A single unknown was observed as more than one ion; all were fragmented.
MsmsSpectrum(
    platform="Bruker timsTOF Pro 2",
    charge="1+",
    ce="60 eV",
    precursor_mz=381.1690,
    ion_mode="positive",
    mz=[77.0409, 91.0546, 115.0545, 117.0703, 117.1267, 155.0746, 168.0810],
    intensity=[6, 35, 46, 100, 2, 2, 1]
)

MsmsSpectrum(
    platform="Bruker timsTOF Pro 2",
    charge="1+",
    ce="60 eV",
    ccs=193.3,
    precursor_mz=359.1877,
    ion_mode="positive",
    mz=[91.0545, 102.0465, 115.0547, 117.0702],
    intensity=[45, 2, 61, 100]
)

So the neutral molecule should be 358.1798 from 381.1690 as [M+Na]+, 358.1804 from 359.1877 as [M+H]+.
Formula	C22H22N4O
Fragments	from the [M+H]+ precursor, 117.0702 C9H9+, 115.0547 C9H7+, 91.0545 C7H7+
Smiles	C(C)(C)Cc1nc2c3ccccc3n(Cc3ccc(C=C)cc3)c(=O)n2n1
